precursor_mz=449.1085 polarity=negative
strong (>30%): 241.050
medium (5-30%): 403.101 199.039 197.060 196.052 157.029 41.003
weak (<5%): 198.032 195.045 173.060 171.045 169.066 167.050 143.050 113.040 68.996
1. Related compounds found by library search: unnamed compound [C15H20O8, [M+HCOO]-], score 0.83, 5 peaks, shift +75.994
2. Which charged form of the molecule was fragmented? [M+HCOO]-
3. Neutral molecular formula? C20H20O9
4. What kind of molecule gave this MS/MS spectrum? 2-arylbenzofuran flavonoids
5. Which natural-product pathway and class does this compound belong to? Shikimates and Phenylpropanoids / Isoflavonoids / 2-arylbenzofurans
6. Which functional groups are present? phenol, alcohol, glycoside, benzene ring, furan
7. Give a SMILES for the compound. OCC1OC(Oc2cc(O)cc(-c3cc4ccc(O)cc4o3)c2)C(O)C(O)C1O
8. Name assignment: MMGP
9. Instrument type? Orbitrap ID-X, MSn scans merged into one pseudo-MS2
10. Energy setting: merged NCE 15/20/40/60
